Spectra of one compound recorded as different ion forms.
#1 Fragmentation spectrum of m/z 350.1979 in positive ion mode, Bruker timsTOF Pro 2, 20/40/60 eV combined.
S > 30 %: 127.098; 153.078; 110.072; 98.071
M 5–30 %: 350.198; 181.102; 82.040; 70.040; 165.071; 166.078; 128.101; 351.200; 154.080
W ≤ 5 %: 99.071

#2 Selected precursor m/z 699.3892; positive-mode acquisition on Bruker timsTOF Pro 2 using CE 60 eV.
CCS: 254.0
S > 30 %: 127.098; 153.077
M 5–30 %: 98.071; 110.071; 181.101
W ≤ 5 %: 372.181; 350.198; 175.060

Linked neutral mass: 349.1906 from 350.1979 as [M+H]+, 349.1910 from 699.3892 as [2M+H]+
Formula: C20H23N5O
Fragments: from the [2M+H]+ precursor, 181.101 C14H13+, 153.077 C6H9N4O+, 127.098 C5H11N4+, 110.071 C5H8N3+, 98.071 C4H8N3+
Smiles: CCn1cnnc1CNC(=O)NCc1cccc(-c2cccc(C)c2)c1
